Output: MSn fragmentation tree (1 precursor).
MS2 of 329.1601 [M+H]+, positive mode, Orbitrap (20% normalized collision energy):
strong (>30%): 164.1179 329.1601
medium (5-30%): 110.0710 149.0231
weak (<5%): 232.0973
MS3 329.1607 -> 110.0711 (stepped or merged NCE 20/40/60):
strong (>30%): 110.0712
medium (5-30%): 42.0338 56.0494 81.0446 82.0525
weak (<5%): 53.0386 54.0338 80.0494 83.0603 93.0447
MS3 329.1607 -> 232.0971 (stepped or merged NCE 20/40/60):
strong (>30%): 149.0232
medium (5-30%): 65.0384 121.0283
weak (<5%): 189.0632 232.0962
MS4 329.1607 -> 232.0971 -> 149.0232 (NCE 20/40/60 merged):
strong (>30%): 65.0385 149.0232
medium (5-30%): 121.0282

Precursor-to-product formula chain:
C17H21N4O3+ -(C12H13NO3)-> C5H8N3+
C17H21N4O3+ -(C4H7N3)-> C13H14NO3+ -(C5H9N)-> C8H5O3+
{"formula": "C17H20N4O3", "smiles": "Cc1cc(N2CCC(NC(=O)c3ccc4c(c3)OCO4)CC2)n[nH]1"}
